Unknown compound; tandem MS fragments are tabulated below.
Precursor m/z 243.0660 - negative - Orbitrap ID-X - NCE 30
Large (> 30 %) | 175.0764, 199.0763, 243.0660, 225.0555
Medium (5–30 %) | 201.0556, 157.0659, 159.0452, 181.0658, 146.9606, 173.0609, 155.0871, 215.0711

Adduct [M-H]- -> M = 243.0660 + 1.0073 = 244.0733 Da
Tolerance 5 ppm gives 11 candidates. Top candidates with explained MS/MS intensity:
C14H12O4 -1.2 ppm, 96%
C6H16N2O6S +1.5 ppm, 45%
C6H14ClFN4O3 -2.3 ppm, 94%
Best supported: C14H12O4, mass error -1.2 ppm, RDBE 9.
Peak-by-peak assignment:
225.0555 C14H9O3-, loss of water (H2O)
215.0711 C13H11O3-, loss of carbon monoxide (CO)
199.0763 C13H11O2-, loss of CO2
181.0658 C13H9O-, loss of CH2O3
What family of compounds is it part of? Phenylpropanoids and polyketides / Stilbenes
Name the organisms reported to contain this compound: Veratrum grandiflorum, Morus alba, Milicia excelsa, Maclura pomifera, among others
Final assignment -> Oxyresveratrol, C14H12O4, Oc1cc(O)cc(C=Cc2ccc(O)cc2O)c1
